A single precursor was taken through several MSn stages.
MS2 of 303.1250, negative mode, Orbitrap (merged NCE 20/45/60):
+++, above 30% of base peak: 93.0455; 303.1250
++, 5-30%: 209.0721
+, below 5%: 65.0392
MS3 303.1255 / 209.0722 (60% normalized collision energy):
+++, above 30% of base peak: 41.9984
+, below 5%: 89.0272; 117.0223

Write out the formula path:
C18H15N4O-, minus C5H6N2 gives C13H9N2O-
Adduct: [M-H]-
Formula: C18H16N4O
Smiles: Cc1nnccc1C(=O)Nc1ccc(Cc2ccncc2)cc1
